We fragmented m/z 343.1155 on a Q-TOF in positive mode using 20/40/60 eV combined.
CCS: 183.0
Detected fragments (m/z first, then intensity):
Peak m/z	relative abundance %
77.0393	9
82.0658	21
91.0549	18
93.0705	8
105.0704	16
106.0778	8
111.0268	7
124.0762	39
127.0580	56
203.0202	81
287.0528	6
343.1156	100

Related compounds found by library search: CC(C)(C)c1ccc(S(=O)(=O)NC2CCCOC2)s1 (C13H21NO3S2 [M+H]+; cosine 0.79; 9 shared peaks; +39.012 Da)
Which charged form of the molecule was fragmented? [M+H]+
Which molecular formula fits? C15H22N2O3S2
Anyone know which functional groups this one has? sulfonamide, thiophene
Deduced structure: O=S(=O)(NCCc1c(C)noc1C)c1ccc(C(C)(C)C)s1
